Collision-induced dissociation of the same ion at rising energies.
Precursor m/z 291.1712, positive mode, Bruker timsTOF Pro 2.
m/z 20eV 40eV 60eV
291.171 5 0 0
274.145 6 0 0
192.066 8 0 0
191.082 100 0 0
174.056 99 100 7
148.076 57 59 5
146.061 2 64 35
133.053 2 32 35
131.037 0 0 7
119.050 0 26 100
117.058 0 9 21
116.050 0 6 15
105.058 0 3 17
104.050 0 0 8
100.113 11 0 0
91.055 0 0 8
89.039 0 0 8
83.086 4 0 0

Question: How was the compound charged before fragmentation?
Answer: [M+H]+
Question: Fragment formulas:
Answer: 191.082 C10H11N2O2+; 174.056 C10H8NO2+; 148.076 C9H10NO+; 146.061 C9H8NO+; 133.053 C8H7NO+; 117.058 C8H7N+; 116.050 C8H6N+; 105.058 C7H7N+
Question: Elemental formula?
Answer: C16H22N2O3
Question: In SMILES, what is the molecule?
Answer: CCCC(C)(CO)NC(=O)c1cc2cc(OC)ccc2[nH]1
